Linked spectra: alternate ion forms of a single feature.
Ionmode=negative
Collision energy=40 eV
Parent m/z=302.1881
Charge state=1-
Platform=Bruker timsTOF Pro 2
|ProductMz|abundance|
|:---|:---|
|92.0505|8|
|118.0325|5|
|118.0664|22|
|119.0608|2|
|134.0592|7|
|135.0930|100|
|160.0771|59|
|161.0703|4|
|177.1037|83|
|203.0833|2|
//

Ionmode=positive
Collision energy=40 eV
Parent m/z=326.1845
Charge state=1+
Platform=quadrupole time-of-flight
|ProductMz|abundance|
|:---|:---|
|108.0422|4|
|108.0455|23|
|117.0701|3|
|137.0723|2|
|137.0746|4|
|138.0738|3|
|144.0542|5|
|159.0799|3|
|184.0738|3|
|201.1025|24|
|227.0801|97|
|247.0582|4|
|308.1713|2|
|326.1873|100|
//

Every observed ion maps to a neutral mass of 303.1954 from 302.1881 as [M-H]-; 303.1953 from 326.1845 as [M+Na]+.
What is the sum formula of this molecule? C17H25N3O2
For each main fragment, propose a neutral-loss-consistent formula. from the [M-H]- precursor, 177.1037 C10H13N2O-; 160.0771 C10H10NO-; 135.0930 C8H11N2-; 118.0664 C8H8N-; 92.0505 C6H6N-
Any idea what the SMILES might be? CC(=O)Nc1cccc(C(C)NC(=O)NC2CCCCC2)c1
